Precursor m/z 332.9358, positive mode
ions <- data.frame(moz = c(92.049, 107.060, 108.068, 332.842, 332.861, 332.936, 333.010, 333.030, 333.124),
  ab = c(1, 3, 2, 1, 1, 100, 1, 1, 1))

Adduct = [M+H]+
Formula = C10H9BrN2O2S2
Fragments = 107.060 C6H7N2+
Rdbe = 7
Smiles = O=S(=O)(NCc1cccnc1)c1ccc(Br)s1
Name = 5-bromo-N-(3-pyridinylmethyl)-2-thiophenesulfonamide
Instrument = Orbitrap ID-X
Collision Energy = 20% (normalized)
